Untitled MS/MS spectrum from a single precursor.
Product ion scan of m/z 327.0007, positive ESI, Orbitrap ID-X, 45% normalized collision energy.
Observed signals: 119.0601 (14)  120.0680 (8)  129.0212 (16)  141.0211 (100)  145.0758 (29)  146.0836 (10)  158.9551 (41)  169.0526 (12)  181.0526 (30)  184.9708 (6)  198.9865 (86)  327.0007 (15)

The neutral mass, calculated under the [M+H]+ assumption, is 327.0007 - 1.0073 = 325.9934 Da.
The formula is C12H12BrClN4 (+0.1 ppm, RDBE 8).
Explaining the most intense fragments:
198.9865 C7H8BrN2+, loss of C5H5ClN2
181.0526 C9H10ClN2+, loss of C3H3BrN2
158.9551 C4H4BrN2+, loss of C8H9ClN2
145.0758 C9H9N2+, loss of C3H4BrClN2
141.0211 C6H6ClN2+, loss of C6H7BrN2
Pieces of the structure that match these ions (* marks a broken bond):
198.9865 *CC(C*)Cn1cc(Br)cn1
181.0526 *CC1CN(c2ccncc2Cl)C1
158.9551 *Cn1cc(Br)cn1
145.0758 *CC1CN(c2ccncc2*)C1
Confirmed: N1(c2ccncc2Cl)CC(Cn2cc(Br)cn2)C1 (C12H12BrClN4).
